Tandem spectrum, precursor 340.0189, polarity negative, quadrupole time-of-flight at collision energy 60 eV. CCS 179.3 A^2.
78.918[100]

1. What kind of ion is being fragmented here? [M-H]-
2. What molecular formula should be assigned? C14H16BrNO4
3. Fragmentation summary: 78.918 Br-
4. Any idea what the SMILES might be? N1(C(=O)c2cccc(Br)c2C)CCOC(CC(=O)O)C1
5. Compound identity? 2-[4-(3-bromo-2-methylbenzoyl)morpholin-2-yl]acetic acid
